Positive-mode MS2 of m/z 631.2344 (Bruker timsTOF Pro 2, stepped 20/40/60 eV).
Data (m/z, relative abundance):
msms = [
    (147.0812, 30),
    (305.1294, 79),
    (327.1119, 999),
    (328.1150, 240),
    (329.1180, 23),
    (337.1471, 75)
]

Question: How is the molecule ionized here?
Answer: [2M+Na]+
Question: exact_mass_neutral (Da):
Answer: 304.1223
Question: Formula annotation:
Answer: C16H17FN2O3
Question: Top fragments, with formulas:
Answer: 327.1119 C16H17FN2NaO3+
Question: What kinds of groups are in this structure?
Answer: amide; benzene ring; pyrrolidine; aryl fluoride
Question: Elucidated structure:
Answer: Cc1cc(CC(=O)N2CCC(Oc3cccc(F)c3)C2)no1
